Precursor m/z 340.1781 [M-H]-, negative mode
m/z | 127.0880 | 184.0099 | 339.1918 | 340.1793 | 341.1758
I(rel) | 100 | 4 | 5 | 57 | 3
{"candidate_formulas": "C10H25ClFN9O (-0.3 ppm), C18H23N5O2 (+0.6 ppm), C18H31NOS2 (+2.0 ppm), C14H29ClFN3O3 (-8.1 ppm); 30 CHNOPSFCl formulas within 10 ppm", "formula": "C18H23N5O2", "smiles": "Cc1cc(NC(=O)N2CCC(C(N)=O)CC2)n(Cc2ccccc2)n1", "instrument": "Bruker timsTOF Pro 2", "collision_energy": "20/40/60 eV combined", "ccs": "193.3"}
